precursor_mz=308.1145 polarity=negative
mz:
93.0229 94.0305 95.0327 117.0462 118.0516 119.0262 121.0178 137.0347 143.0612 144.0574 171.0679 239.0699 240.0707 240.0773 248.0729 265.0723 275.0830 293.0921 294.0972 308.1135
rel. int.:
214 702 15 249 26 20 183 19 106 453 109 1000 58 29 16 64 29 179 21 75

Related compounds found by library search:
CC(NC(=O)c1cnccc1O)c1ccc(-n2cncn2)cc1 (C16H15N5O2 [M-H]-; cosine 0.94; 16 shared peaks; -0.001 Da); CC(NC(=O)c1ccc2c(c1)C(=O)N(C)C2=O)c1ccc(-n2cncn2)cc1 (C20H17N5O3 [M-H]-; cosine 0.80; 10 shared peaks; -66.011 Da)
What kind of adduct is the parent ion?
[M-H]-
Candidate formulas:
C16H15N5O2 (-2.6 ppm), C10H20ClN5O4 (+4.5 ppm), C9H20N5O5P (+5.1 ppm), C8H19F4N5OS (-9.3 ppm), C10H17F2N5O4 (-10.0 ppm); 30 CHNOPSFCl formulas within 10 ppm
Deduce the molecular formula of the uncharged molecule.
C16H15N5O2
Formula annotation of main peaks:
144.0574 C8H6N3-; 117.0462 C7H5N2-; 94.0305 C5H4NO-
Degrees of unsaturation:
12
Structure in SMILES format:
CC(NC(=O)c1cccnc1O)c1ccc(-n2cncn2)cc1
Which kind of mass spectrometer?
Bruker timsTOF Pro 2
CE:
40 eV
CCS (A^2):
179.4
